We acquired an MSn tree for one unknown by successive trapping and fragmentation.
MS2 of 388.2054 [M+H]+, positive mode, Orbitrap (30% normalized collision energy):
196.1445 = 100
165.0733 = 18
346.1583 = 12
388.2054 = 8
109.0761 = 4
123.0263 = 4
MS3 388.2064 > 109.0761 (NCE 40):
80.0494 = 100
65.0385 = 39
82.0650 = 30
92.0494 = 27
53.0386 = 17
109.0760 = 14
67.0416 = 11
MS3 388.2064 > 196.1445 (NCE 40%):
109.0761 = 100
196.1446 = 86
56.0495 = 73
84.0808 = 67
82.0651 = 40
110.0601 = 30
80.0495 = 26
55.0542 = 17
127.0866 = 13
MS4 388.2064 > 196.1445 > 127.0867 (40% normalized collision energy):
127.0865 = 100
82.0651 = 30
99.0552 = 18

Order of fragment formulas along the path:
C21H30N3O2S+ -(C15H21NO2S)-> C6H9N2+
C21H30N3O2S+ -(C11H12OS)-> C10H18N3O+ -(C4H7N)-> C6H11N2O+
{"formula": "C21H29N3O2S", "smiles": "CC(C)Sc1ccc(CC(=O)N2CCC(c3nnc(C(C)C)o3)CC2)cc1"}
